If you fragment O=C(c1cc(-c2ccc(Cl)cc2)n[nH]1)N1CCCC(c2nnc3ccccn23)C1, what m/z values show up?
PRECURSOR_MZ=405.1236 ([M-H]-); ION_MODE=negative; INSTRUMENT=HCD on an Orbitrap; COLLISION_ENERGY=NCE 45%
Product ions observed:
(41.9985, 28%) CNO-;(135.9962, 5%);(172.0883, 3%) C10H10N3-;(177.0228, 100%) C9H6ClN2-;(220.0286, 39%) C10H7ClN3O-;(232.0286, 4%) C11H7ClN3O-;(405.1240, 2%) C21H18ClN6O-
